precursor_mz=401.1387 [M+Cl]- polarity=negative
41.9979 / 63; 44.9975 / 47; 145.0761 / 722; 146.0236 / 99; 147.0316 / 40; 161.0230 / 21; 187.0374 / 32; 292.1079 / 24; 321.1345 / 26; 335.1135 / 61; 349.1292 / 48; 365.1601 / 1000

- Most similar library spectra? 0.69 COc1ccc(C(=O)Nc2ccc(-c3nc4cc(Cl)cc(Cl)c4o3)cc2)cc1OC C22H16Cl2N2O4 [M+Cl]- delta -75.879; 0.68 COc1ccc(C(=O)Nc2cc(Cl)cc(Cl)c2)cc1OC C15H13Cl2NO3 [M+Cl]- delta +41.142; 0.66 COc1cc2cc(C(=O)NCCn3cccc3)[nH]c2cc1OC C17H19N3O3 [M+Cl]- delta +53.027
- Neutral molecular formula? C20H22N4O3
- Assign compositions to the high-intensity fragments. 365.1601 C20H21N4O3-; 349.1292 C19H17N4O3-; 335.1135 C18H15N4O3-; 41.9979 CNO-
- Please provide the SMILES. O=c1nc(Nc2cc(C)cc(C)c2)[nH]nc1Cc1ccc(OC)c(OC)c1
- Which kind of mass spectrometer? Orbitrap ID-X
- Collision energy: merged NCE 15/20/60
